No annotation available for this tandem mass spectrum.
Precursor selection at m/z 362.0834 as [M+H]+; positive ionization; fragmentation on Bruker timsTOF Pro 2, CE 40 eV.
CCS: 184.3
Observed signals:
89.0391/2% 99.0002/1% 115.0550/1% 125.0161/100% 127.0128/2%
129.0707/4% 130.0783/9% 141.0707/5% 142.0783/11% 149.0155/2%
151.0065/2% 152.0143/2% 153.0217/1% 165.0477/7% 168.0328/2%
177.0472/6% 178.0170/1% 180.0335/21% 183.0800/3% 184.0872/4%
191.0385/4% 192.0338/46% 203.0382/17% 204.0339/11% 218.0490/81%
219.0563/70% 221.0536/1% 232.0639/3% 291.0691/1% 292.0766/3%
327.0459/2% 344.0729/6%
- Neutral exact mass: 361.0749
- What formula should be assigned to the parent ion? C18H18Cl2N3O+
- Peak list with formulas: 344.0729 C18H16Cl2N3+; 165.0477 C10H10Cl+; 142.0783 C11H10+; 130.0783 C10H10+; 125.0161 C7H6Cl+
- Which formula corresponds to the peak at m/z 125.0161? C7H6Cl+
- Structurally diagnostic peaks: 125.0161 = chlorobenzyl
- Which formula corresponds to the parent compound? C18H17Cl2N3O
- From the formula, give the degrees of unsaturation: 11
- Can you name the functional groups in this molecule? alcohol; aniline nitrogen; nitrile; benzene ring; pyridine; pyrrolidine; aryl chloride
- SMILES: Cc1c(Cl)cnc(N2CCC(O)(Cc3cccc(Cl)c3)C2)c1C#N
